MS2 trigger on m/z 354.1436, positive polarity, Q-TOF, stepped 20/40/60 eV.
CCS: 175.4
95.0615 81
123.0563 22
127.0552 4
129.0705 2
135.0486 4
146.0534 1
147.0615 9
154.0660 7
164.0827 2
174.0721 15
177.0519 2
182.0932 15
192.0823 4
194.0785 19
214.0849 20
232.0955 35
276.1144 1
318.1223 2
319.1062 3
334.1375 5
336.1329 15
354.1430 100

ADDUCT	[M+H]+
CANDIDATE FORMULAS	C12H21F6N3S (+0.8 ppm), C15H23F3NO3P (-1.2 ppm), C17H18F3N3O2 (+3.4 ppm), C13H24ClF4NO3 (-5.0 ppm), C15H23N5OS2 (+5.4 ppm); 66 CHNOPSFCl formulas within 10 ppm
FORMULA	C17H18F3N3O2
PRECURSOR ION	C17H19F3N3O2+
FRAGMENTS	336.1329 C17H17F3N3O+; 334.1375 C17H18F2N3O2+; 319.1062 C17H14F3N2O+; 232.0955 C11H13F3NO+; 214.0849 C11H11F3N+; 192.0823 C11H11FNO+; 182.0932 C8H12N3O2+
NEUTRAL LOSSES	H2O (water) to 336.1329, FH (hydrogen fluoride) to 334.1375
GROUPS	amide, alcohol, benzene ring, pyrrolidine, pyrazole, trifluoromethyl
SMILES	Cn1ccc(CC(=O)N2CC(O)CC2c2ccccc2C(F)(F)F)n1
NAME	1-{4-hydroxy-2-[2-(trifluoromethyl)phenyl]pyrrolidin-1-yl}-2-(1-methyl-1H-pyrazol-3-yl)ethan-1-one
